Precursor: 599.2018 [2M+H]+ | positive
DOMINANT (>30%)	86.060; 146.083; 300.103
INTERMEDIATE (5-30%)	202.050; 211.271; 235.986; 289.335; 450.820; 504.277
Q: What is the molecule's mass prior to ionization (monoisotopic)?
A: 299.0969
Q: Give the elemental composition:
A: C14H15F2NO4
Q: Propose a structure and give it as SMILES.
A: C(C(=O)O)C1COCCN1C(=O)Cc1ccc(F)c(F)c1
Q: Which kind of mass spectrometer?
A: Bruker timsTOF Pro 2
Q: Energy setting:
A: 40 eV
Q: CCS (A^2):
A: 216.6
